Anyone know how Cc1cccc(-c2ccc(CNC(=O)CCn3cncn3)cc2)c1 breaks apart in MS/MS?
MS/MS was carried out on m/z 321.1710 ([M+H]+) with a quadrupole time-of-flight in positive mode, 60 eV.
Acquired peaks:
141.0702 4
165.0703 66 C13H9+
166.0777 40 C13H10+
178.0776 3 C14H10+
179.0855 6 C14H11+
181.1018 100 C14H13+
